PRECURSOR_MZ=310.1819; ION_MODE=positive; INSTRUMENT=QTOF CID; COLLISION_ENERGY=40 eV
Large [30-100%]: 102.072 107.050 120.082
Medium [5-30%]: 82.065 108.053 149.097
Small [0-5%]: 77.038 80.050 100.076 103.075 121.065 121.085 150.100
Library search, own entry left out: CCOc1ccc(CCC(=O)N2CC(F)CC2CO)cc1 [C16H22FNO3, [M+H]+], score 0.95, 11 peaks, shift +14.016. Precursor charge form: [M+H]+. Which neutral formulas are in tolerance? C10H24FN7OS (-0.3 ppm), C17H24FNO3 (+1.9 ppm), C11H25FN5O2P (+5.3 ppm), C10H27N7S2 (-7.5 ppm), C12H27N3O4S (+7.8 ppm); 20 CHNOPSFCl formulas within 10 ppm. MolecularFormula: C17H24FNO3. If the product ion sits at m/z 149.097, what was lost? C7H12FNO2. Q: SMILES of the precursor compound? CCCOc1ccc(CCC(=O)N2CC(F)CC2CO)cc1.
